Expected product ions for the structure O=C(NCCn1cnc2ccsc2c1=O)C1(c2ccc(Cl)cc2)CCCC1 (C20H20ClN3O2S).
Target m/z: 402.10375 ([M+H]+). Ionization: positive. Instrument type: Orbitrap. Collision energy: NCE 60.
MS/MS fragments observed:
44.04938 (18), 67.05393 (12), 72.04411 (100), 125.01497 (66), 138.09134 (4), 153.01135 (4), 179.02722 (11), 179.06209 (42), 250.09927 (52)
